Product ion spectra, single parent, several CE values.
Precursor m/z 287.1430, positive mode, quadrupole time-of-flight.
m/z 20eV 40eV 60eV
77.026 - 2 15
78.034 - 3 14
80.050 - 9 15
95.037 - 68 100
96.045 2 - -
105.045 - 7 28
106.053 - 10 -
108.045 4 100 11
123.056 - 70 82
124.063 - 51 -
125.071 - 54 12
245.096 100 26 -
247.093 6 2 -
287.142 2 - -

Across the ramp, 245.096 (C10H17N2O3S+) is the base peak at the low end and 95.037 (C5H5NO+) at the high end.
1. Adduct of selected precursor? [M+H]+
2. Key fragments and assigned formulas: 245.096 C10H17N2O3S+, 125.071 C6H9N2O+, 124.063 C6H8N2O+, 123.056 C6H7N2O+, 108.045 C6H6NO+, 106.053 C6H6N2+, 105.045 C6H5N2+, 95.037 C5H5NO+
3. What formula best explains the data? C13H22N2O3S
4. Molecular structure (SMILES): CCCCS(=O)(=O)NCc1ccc(OC(C)C)nc1
5. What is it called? N-{[6-(propan-2-yloxy)pyridin-3-yl]methyl}butane-1-sulfonamide
